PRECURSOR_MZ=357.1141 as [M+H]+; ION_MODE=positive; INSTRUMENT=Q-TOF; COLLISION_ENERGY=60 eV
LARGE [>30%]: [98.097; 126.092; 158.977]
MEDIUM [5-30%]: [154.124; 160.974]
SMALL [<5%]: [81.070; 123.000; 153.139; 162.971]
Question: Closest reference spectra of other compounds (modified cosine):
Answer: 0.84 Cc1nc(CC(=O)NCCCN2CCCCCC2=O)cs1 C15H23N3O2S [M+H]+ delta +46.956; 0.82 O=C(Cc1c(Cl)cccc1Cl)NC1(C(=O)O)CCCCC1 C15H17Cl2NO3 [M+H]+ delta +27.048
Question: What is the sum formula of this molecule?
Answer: C17H22Cl2N2O2
Question: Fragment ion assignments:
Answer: 158.977 C7H5Cl2+; 154.124 C9H16NO+; 153.139 C9H17N2+; 126.092 C7H12NO+; 98.097 C6H12N+
Question: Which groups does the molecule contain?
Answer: amide; lactam; benzene ring; aryl chloride
Question: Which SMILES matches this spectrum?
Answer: O=C(Cc1ccc(Cl)c(Cl)c1)NCCCN1CCCCCC1=O
Question: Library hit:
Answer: 2-(3,4-dichlorophenyl)-N-[3-(2-oxoazepan-1-yl)propyl]acetamide
